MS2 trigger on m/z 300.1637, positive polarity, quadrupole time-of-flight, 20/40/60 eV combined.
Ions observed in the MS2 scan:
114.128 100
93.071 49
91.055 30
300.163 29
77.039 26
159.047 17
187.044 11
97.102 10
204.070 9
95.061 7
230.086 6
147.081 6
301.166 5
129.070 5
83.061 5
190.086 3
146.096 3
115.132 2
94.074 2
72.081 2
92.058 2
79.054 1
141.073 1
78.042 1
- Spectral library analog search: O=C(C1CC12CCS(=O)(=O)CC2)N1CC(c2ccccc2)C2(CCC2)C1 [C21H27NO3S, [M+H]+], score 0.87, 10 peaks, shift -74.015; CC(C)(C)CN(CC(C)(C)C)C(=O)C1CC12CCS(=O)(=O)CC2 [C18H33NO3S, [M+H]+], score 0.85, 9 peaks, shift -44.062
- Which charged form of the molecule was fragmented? [M+H-H2O]+
- Which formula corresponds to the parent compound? C15H27NO4S
- Major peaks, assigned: 159.047 C7H11O2S+, 114.128 C7H16N+, 93.071 C7H9+, 91.055 C7H7+, 77.039 C6H5+
- Neutral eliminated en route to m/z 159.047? C8H15NO
- Degrees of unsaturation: 3
- Translate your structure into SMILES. CC(C)C(NC(=O)C1CC12CCS(=O)(=O)CC2)C(C)(C)O
- What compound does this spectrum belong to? N-[(3S)-2-hydroxy-2,4-dimethylpentan-3-yl]-6,6-dioxo-6lambda6-thiaspiro[2.5]octane-1-carboxamide
